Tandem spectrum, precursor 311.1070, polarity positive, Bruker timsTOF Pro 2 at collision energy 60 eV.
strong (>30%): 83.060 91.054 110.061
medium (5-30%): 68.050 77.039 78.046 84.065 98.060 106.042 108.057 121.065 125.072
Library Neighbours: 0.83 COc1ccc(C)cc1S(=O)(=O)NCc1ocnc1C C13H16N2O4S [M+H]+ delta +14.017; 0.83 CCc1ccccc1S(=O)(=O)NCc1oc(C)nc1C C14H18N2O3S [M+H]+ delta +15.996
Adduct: [M+H]+
Formula: C14H18N2O4S
Name: N-[(2,4-dimethyl-1,3-oxazol-5-yl)methyl]-4-methoxy-2-methylbenzene-1-sulfonamide
Smiles: COc1ccc(S(=O)(=O)NCc2oc(C)nc2C)c(C)c1
